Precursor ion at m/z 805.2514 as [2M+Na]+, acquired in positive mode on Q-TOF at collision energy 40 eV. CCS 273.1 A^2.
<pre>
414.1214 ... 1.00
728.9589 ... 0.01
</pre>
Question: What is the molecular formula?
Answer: C19H22ClN3O4
Question: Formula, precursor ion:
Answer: C38H44Cl2N6NaO8+
